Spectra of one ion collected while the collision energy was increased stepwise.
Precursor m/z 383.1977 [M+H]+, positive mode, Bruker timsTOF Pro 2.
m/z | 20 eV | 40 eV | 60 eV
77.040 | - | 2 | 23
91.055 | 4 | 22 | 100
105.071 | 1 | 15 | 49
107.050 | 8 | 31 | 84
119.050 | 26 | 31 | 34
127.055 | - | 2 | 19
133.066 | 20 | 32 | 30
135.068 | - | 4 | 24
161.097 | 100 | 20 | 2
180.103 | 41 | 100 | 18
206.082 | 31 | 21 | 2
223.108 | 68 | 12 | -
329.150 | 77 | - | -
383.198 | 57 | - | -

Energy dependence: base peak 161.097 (C11H13O+) at low CE -> 91.055 (C7H7+) at high CE.
Can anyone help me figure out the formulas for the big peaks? 329.150 C18H21N2O4+, 223.108 C11H15N2O3+, 206.082 C11H12NO3+, 180.103 C10H14NO2+, 161.097 C11H13O+, 135.068 C8H9NO+, 133.066 C9H9O+, 127.055 C10H7+. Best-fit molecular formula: C22H26N2O4. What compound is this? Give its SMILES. c1(OCC2CC2)ccccc1CNC(=O)N1CCOC(c2cccc(O)c2)C1.
